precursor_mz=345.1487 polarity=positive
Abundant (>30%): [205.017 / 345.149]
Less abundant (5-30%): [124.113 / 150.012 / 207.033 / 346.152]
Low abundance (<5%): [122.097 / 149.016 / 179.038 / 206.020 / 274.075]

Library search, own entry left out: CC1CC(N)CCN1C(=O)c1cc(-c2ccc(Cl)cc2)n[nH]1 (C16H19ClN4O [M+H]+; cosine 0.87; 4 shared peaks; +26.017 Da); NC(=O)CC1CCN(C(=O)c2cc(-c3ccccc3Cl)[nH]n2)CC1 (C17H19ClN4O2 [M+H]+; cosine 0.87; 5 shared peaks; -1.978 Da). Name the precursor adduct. [M+H]+. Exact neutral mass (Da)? 344.1404. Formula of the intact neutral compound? C18H21ClN4O. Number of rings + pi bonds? 10. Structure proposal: O=C(NCC1CCN(C2CC2)C1)c1cc(-c2ccccc2Cl)[nH]n1. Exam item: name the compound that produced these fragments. 5-(2-chlorophenyl)-N-[(1-cyclopropylpyrrolidin-3-yl)methyl]-1H-pyrazole-3-carboxamide. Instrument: Bruker timsTOF Pro 2. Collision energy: stepped 20/40/60 eV. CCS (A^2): 185.2.
